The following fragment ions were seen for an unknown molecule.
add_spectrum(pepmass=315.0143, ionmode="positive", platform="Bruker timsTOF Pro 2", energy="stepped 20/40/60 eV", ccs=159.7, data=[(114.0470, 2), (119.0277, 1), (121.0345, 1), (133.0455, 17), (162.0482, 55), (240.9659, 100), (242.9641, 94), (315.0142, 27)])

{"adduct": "[M+H]+", "formula": "C12H12BrFN2O2", "smiles": "CN1C(=O)NC2CC1(C)Oc1c(F)cc(Br)cc12"}
